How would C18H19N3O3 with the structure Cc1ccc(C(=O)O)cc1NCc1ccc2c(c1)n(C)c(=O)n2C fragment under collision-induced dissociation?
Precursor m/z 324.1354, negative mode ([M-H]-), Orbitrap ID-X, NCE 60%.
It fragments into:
**> 30 %** 105.0578 [C7H7N-] 116.0503 [C8H6N-] 135.0920 [C8H11N2-] 161.0720 [C9H9N2O-]
